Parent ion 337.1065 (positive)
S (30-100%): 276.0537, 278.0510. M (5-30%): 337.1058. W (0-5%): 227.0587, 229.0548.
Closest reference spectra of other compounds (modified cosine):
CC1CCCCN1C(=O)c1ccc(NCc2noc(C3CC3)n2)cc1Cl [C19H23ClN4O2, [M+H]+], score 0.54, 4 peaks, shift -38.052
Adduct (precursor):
[M+H]+
What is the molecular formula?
C15H17ClN4O3
Label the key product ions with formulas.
276.0537 C13H11ClN3O2+, 227.0587 C10H12ClN2O2+
Substructures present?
amide, alcohol, aniline nitrogen, benzene ring, aryl chloride
What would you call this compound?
2-chloro-4-{[(5-cyclopropyl-1,2,4-oxadiazol-3-yl)methyl]amino}-N-(2-hydroxyethyl)benzamide
Proposed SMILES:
O=C(NCCO)c1ccc(NCc2noc(C3CC3)n2)cc1Cl
MS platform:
Bruker timsTOF Pro 2
Which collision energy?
20 eV
Collision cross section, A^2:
185.7
